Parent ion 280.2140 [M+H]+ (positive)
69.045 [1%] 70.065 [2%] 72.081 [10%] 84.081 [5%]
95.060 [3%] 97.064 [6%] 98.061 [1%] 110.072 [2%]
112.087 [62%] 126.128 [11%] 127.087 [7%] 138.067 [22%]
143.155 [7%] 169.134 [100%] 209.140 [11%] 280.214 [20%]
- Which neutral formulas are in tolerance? C11H26FN5O2 (-1.2 ppm), C14H25N5O (+2.9 ppm), C13H29NO5 (+7.7 ppm), C11H29N5OS (-9.2 ppm); 6 CHNOPSFCl formulas within 10 ppm
- Candidate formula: C14H25N5O
- What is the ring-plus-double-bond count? 5
- SMILES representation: C1CCCN1C(CC)CNC(=O)Nc1cc(C)nn1C
- Instrument: Bruker timsTOF Pro 2
- Collision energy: 20/40/60 eV combined
- CCS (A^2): 169.5
